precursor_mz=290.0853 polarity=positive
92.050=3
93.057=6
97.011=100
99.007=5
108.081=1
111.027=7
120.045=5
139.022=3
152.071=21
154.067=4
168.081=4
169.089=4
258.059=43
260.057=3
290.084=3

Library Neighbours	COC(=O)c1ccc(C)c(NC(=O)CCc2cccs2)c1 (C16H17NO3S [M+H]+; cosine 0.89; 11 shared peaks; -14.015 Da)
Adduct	[M+H]+
Formula	C15H15NO3S
Precursor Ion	C15H16NO3S+
Fragments	258.059 C14H12NO2S+; 152.071 C8H10NO2+; 97.011 C5H5S+
Smiles	COC(=O)c1cccc(NC(=O)CCc2cccs2)c1
Instrument	Bruker timsTOF Pro 2
Collision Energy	20/40/60 eV combined
Ccs	167.1
